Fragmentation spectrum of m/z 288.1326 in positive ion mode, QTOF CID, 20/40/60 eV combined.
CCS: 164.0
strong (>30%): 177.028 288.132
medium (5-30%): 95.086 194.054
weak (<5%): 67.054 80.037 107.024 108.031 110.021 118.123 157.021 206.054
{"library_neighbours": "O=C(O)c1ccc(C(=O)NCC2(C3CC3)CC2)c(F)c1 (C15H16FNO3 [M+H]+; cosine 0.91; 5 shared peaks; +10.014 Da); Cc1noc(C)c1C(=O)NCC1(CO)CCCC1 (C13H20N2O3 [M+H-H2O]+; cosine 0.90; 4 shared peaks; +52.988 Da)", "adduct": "[M+H-CH3OH]+", "formula": "C14H20F3N3O2", "precursor_ion": "C13H17F3N3O+", "smiles": "COC1(CNC(=O)c2cnn(CC(F)(F)F)c2)CCCCC1"}
